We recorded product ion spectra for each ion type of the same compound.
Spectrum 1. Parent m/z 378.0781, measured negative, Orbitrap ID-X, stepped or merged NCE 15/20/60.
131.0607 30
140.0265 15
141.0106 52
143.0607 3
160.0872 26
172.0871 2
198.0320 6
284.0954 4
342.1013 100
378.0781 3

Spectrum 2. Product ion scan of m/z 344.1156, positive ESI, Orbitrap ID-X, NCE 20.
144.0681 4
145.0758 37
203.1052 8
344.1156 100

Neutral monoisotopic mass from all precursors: 343.1087 from 378.0781 as [M+Cl]-, 343.1083 from 344.1156 as [M+H]+.
formula	C18H18ClN3O2
fragments	from the [M+Cl]- precursor, 342.1013 C18H17ClN3O2-; 160.0872 C9H10N3-; 141.0106 C7H6ClO-; 140.0265 C7H7ClN-; 131.0607 C8H7N2-
smiles	Cc1cc(Cl)ccc1OCC(=O)NCCc1nc2ccccc2[nH]1
